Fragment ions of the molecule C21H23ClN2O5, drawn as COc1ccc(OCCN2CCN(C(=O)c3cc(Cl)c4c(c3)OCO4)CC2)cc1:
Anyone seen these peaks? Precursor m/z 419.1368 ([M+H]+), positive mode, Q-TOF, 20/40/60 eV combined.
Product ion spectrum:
major, > 30 % | 182.9850 [C8H4ClO3+],419.1384 [C21H24ClN2O5+]
moderate, 5–30 % | 99.0001 [C5H4Cl+],154.9901 [C7H4ClO2+]
minor, ≤ 5 % | 252.0432 [C12H11ClNO3+],295.0847 [C14H16ClN2O3+],376.0953 [C19H19ClNO5+]
CCS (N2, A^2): 208.8
